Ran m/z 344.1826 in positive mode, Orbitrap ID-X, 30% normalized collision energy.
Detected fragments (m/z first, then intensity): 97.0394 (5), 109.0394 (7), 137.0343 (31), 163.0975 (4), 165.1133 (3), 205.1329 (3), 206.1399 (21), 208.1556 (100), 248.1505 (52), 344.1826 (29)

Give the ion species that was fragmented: [M+H]+
Neutral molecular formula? C16H21N7O2
Molecular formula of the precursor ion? C16H22N7O2+
Putative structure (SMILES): n1cccnc1OCC(=O)N1CCN(c2ccc(N(C)C)nn2)CC1
